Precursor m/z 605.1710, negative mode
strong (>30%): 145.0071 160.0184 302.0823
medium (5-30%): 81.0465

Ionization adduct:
[2M-H]-
Q: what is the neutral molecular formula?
C11H17N3O5S
Main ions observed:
160.0184 C4H6N3O2S-, 145.0071 C4H5N2O2S-, 81.0465 C4H5N2-
Structure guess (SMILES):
C(=O)(O)C(NS(=O)(=O)c1ccnn1C)C1CCOCC1
Instrument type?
Bruker timsTOF Pro 2
Energy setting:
60 eV
Collision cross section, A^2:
225.0
